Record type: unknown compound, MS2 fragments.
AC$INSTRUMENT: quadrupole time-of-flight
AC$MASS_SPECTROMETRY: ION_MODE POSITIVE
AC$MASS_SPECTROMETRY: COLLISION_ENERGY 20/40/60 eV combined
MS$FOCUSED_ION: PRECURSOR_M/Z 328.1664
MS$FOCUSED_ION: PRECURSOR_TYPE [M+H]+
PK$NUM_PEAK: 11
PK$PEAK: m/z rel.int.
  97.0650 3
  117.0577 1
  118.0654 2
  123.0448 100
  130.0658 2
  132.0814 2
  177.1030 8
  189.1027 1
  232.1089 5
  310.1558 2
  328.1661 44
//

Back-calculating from [M+H]+, 328.1664 - 1.0073 yields a neutral mass of 327.1591 Da.
Exam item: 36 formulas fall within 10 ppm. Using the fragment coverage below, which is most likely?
C11H21N9OS +0.4 ppm, 100%
C16H26NO4P -2.5 ppm, 100%
C18H21N3O3 +2.5 ppm, 100%
C13H22ClN7O +5.2 ppm, 100%
Result: C18H21N3O3 (+2.5 ppm, RDBE 10). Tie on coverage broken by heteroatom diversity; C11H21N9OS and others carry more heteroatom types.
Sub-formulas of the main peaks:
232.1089 C12H14N3O2+, loss of C6H8O
177.1030 C10H13N2O+, loss of C8H9NO2
123.0448 C7H7O2+, loss of C11H15N3O
97.0650 C6H9O+, loss of C12H13N3O2
Candidate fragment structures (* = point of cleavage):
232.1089 *C(=O)NCC1CC(=O)N(C)C1c1cccnc1
177.1030 *C1CC(=O)N(C)C1c1cccnc1
123.0448 *C(=O)c1oc(C)cc1C
97.0650 *c1oc(C)cc1C
ID: Cc1cc(C)c(C(=O)NCC2CC(=O)N(C)C2c2cccnc2)o1  FORMULA: C18H21N3O3
Because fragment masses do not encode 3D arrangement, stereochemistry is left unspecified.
